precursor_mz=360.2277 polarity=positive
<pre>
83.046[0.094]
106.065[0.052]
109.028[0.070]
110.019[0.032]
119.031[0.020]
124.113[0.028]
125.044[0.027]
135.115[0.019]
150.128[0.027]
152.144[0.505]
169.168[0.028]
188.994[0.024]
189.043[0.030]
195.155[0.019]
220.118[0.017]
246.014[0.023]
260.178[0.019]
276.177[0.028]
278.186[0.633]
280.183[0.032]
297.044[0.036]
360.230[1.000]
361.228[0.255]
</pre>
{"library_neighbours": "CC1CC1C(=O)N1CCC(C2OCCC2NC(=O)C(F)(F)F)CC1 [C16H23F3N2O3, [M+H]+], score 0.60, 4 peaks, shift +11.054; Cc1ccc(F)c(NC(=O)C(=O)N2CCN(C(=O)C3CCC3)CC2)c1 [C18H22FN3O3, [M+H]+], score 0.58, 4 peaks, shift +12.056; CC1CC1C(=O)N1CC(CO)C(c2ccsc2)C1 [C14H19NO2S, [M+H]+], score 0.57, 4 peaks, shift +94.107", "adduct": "[M+H]+", "neutral_mass": "359.2209", "candidate_formulas": "C15H30ClN7O (+1.1 ppm), C20H29N3O3 (-1.3 ppm), C13H29N9OS (-3.2 ppm); 28 CHNOPSFCl formulas within 10 ppm", "formula": "C20H29N3O3", "precursor_ion": "C20H30N3O3+", "fragments": "278.186 C15H24N3O2+, 152.144 C10H18N+, 106.065 C7H8N+", "smiles": "CC1CC1C(=O)N1CCC2(CCCC2CNC(=O)Cc2ccon2)CC1", "instrument": "Bruker timsTOF Pro 2", "collision_energy": "20/40/60 eV combined", "ccs": "177.5"}
